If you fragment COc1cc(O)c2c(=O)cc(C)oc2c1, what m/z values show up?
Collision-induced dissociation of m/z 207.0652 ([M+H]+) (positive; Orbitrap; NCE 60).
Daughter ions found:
m/z 67.018[3] 81.033[2] 118.041[2] 135.044[3] 136.052[4] 141.055[2] 146.036[6] 147.044[3] 163.039[6] 164.047[100] 167.034[3] 178.026[3] 192.042[14] 207.065[12]
